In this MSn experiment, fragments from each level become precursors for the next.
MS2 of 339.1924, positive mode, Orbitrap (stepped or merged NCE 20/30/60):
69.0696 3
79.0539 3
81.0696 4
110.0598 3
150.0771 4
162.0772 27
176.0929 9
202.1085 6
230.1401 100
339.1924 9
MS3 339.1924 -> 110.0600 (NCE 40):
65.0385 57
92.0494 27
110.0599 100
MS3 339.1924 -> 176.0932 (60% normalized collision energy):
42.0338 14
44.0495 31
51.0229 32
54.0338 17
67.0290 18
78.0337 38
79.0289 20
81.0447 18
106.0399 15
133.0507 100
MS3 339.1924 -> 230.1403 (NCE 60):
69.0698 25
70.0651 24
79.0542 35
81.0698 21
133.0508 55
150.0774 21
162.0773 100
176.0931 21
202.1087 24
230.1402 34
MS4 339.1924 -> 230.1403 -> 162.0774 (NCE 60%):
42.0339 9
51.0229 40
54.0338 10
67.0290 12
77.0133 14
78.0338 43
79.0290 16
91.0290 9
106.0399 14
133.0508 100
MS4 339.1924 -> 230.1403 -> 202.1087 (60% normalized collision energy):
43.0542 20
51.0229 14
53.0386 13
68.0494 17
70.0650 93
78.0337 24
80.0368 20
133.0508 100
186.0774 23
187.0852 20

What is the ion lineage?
C18H23N6O+ -(C12H15N5)-> C6H8NO+
C18H23N6O+ -(C10H13NO)-> C8H10N5+
C18H23N6O+ -(C6H7NO)-> C12H16N5+ -(C5H8)-> C7H8N5+
C18H23N6O+ -(C6H7NO)-> C12H16N5+ -(C2H4)-> C10H12N5+
Which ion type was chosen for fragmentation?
[M+H]+
Provide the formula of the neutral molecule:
C18H22N6O
Structure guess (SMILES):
Cc1cccnc1OCC1CCN(c2ncnc3c2cnn3C)CC1
